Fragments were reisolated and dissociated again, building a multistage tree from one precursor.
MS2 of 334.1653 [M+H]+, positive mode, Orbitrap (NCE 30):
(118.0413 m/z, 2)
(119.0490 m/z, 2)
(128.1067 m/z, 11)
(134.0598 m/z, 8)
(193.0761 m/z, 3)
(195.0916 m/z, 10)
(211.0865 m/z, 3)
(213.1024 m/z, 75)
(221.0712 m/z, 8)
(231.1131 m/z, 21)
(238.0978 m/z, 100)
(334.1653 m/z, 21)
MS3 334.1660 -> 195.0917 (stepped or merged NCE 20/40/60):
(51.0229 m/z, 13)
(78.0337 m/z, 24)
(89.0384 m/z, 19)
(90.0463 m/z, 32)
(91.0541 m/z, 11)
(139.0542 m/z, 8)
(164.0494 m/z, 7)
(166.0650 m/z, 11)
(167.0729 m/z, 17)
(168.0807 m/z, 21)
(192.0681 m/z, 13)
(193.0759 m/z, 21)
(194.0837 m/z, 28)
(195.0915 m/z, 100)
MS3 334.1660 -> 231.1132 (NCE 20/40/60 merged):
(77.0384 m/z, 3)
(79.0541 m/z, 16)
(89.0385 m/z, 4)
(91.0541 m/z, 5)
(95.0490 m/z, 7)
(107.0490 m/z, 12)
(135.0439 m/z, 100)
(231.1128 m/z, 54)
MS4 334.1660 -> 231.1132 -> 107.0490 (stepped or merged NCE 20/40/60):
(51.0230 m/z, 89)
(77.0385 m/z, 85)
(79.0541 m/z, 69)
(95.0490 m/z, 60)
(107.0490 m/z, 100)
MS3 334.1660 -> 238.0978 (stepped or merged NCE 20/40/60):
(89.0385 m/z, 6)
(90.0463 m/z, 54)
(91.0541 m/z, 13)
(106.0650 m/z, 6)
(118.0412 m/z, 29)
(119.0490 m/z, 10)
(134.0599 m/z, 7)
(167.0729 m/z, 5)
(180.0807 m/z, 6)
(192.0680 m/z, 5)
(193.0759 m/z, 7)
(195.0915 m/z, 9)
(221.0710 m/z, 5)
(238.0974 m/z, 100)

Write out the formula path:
C19H20N5O+ -(C6H9N3O)-> C13H11N2+
C19H20N5O+ -(C5H8N2)-> C14H12N3O+
Q: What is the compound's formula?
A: C19H19N5O
Q: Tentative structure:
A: Cc1cc(C)n(Cc2cccc(C(=O)NN=Cc3cccnc3)c2)n1
Q: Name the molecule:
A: 3-[(3,5-dimethyl-1H-pyrazol-1-yl)methyl]-N'-(3-pyridinylmethylene)benzohydrazide
